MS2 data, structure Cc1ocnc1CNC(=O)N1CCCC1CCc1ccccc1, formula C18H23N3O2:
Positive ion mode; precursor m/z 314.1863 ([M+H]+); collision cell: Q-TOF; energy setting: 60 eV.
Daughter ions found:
INTENSE: 91.0545 [C7H7+] | MODERATE: 70.0651 [C4H8N+]	96.0446 [C5H6NO+]	115.0546 [C9H7+]	117.0703 [C9H9+]	129.0700 [C10H9+]	131.0855 [C10H11+]	156.0811 [C11H10N+]
